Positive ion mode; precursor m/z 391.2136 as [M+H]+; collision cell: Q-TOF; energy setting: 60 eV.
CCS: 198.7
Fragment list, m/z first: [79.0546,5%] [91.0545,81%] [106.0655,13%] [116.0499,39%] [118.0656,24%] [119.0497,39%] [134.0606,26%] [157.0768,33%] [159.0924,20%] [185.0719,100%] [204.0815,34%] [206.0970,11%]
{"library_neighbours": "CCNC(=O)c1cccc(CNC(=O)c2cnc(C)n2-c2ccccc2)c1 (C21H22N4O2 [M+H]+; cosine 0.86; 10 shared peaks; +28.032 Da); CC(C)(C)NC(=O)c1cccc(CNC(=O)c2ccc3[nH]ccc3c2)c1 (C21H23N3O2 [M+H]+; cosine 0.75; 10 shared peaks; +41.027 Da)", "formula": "C23H26N4O2", "fragments": "185.0719 C11H9N2O+, 159.0924 C10H11N2+, 157.0768 C10H9N2+, 134.0606 C8H8NO+, 119.0497 C8H7O+, 118.0656 C8H8N+, 116.0499 C8H6N+, 91.0545 C7H7+", "smiles": "CCC(C)NC(=O)c1cccc(CNC(=O)c2cnc(C)n2-c2ccccc2)c1", "name": "N-({3-[(butan-2-yl)carbamoyl]phenyl}methyl)-2-methyl-1-phenyl-1H-imidazole-5-carboxamide"}
